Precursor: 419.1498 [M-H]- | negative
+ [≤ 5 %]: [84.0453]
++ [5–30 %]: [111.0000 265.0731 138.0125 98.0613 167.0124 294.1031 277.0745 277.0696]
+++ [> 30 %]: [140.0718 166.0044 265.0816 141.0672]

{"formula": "C20H25ClN4O4", "fragments": "277.0745 C14H14ClN2O2-, 141.0672 C6H9N2O2-, 140.0718 C7H10NO2-, 138.0125 C7H5ClN-, 111.0000 C6H4Cl-, 98.0613 C5H8NO-, 84.0453 C4H6NO-", "rdbe": "10", "smiles": "O=C(CN1CCCC1=O)NCC(NC(=O)CN1CCCC1=O)c1ccc(Cl)cc1", "name": "N-[1-(4-chlorophenyl)-2-[2-(2-oxopyrrolidin-1-yl)acetamido]ethyl]-2-(2-oxopyrrolidin-1-yl)acetamide", "instrument": "Bruker timsTOF Pro 2", "collision_energy": "60 eV", "ccs": "200.7"}
